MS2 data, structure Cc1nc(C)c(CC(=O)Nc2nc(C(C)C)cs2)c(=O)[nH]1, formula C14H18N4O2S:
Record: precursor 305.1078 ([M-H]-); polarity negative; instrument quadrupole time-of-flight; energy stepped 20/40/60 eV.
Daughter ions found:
97.995 16
135.057 34
141.049 25
163.051 100
305.108 8
